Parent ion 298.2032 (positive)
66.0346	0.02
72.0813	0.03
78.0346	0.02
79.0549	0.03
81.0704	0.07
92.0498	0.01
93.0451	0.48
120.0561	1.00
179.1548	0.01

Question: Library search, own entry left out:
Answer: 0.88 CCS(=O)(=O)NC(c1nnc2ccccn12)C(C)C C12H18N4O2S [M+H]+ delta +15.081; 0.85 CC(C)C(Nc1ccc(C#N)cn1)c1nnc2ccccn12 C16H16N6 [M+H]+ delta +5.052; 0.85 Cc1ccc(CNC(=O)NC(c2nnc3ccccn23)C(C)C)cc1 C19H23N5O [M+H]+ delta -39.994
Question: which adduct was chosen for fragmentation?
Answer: [M+H]+
Question: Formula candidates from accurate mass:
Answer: C17H23N5 (+1.9 ppm), C13H28FNO5 (+2.6 ppm), C16H28ClN3 (-4.2 ppm), C13H29ClFN3O (-8.1 ppm); 13 CHNOPSFCl formulas within 10 ppm
Question: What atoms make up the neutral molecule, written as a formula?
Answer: C17H23N5
Question: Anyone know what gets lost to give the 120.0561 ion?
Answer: C11H18N2
Question: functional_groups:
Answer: secondary amine; nitrile; pyridine
Question: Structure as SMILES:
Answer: CC(C)C(NC1CCCC(C#N)C1)c1nnc2ccccn12
Question: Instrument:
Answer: Bruker timsTOF Pro 2
Question: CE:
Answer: 60 eV
Question: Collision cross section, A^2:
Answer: 169.6
